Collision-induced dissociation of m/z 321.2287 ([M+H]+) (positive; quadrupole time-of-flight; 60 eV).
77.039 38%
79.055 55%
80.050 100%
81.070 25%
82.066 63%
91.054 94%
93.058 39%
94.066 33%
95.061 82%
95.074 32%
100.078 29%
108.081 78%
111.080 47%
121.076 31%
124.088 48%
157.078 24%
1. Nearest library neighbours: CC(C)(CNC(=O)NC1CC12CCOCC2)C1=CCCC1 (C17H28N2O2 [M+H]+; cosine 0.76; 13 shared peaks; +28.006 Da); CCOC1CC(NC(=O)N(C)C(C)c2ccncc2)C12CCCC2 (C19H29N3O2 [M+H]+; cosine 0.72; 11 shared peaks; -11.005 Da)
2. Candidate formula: C17H28N4O2
3. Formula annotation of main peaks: 124.088 C6H10N3+; 111.080 C7H11O+; 108.081 C7H10N+; 95.061 C5H7N2+; 91.054 C7H7+; 82.066 C5H8N+; 80.050 C5H6N+; 79.055 C6H7+
4. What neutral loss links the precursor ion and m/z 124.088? C11H19NO2
5. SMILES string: COCCn1nc(C)c(NC(=O)C2CC2C2CCNCC2)c1C
